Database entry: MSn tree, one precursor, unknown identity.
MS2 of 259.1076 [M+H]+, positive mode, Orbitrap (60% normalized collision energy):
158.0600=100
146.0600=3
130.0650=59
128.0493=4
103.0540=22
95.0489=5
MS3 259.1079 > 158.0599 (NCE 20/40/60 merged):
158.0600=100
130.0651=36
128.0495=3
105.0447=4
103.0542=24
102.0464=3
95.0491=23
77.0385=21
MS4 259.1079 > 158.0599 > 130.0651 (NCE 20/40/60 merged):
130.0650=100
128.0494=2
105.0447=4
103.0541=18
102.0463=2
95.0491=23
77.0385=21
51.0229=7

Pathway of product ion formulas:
C14H15N2O3+ -(C4H7NO2)-> C10H8NO+ -(CO)-> C9H8N+
Formula	C14H14N2O3
Smiles	Cn1cc(C(=O)NC2(C(=O)O)CC2)c2ccccc21
